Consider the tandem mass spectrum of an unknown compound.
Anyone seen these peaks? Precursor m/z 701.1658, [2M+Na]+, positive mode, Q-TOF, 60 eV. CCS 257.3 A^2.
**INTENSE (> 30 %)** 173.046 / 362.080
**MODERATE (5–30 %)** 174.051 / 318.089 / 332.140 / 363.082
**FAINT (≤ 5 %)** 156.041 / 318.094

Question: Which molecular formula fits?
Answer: C14H17N3O5S
Question: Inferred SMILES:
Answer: COCCn1cc(S(=O)(=O)N(C)c2ccccc2C(=O)O)cn1
Question: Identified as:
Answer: 2-[N-methyl-1-(2-methoxyethyl)-1H-pyrazole-4-sulfonamido]benzoic acid
